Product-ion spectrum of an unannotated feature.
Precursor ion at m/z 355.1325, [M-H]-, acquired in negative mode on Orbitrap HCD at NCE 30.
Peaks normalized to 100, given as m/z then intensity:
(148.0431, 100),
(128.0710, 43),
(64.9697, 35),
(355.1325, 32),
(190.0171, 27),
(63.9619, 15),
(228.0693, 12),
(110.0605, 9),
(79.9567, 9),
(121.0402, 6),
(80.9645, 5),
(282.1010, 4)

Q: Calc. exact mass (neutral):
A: 356.1406
Q: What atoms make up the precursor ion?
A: C16H23N2O5S-
Q: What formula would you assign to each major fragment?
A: 148.0431 C5H10NO2S-, 128.0710 C6H10NO2-, 64.9697 HO2S-
Q: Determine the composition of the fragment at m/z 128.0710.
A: C6H10NO2-
Q: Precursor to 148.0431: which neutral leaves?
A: C11H13NO3
Q: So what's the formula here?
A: C16H24N2O5S
Q: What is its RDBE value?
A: 6
Q: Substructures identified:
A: carboxylic acid; methoxy; sulfonamide; benzene ring; piperidine
Q: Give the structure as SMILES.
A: COCCN(Cc1ccccc1)S(=O)(=O)N1CCC(C(=O)O)CC1
